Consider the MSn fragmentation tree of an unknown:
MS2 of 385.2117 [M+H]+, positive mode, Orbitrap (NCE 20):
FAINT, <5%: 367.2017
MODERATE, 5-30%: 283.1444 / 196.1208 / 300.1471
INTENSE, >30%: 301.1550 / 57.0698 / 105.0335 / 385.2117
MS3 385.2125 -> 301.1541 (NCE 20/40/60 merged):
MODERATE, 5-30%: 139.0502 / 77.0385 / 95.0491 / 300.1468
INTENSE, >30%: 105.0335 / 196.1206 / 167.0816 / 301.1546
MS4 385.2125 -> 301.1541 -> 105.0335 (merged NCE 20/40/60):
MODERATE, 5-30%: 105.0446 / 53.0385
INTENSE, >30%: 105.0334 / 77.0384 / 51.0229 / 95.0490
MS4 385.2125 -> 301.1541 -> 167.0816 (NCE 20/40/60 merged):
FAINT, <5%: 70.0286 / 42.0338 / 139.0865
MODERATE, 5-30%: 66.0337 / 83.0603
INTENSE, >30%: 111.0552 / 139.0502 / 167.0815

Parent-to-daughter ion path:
C22H29N2O4+ -(C5H8O)-> C17H21N2O3+ -(C10H16N2O2)-> C7H5O+
FORMULA: C22H28N2O4
SMILES: CCOc1cc(NC(=O)C(C)(C)C)c(OCC)cc1NC(=O)c1ccccc1
